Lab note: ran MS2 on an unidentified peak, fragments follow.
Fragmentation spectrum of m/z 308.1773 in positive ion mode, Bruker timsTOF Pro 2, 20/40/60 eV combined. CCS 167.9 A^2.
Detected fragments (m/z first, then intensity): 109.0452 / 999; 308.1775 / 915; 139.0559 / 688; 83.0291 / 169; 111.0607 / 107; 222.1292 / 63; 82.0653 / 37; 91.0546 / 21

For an [M+H]+ ion, the uncharged species has mass 308.1773 - 1.0073 = 307.1700 Da.
Taking C16H22FN3O2 from the 15 candidates at 10 ppm (+1.4 ppm error, RDBE 7).
Fragment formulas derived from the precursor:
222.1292 C13H17FNO+, loss of C3H6N2O
139.0559 C8H8FO+, loss of C8H15N3O
111.0607 C7H8F+, loss of C9H15N3O2
109.0452 C7H6F+, loss of C9H17N3O2; fluorobenzyl
83.0291 C5H4F+, loss of C11H19N3O2
82.0653 C5H8N+, loss of C11H15FN2O2
Fragment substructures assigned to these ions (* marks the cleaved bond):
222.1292 *C1CCN(Cc2cc(F)ccc2OC)CC1
139.0559 *Cc1cc(F)ccc1OC
111.0607 *Cc1cc(F)ccc1*
109.0452 *Cc1cc(F)ccc1*
Assigned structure COc1ccc(F)cc1CN1CCC(N2CCNC2=O)CC1; molecular formula C16H22FN3O2.
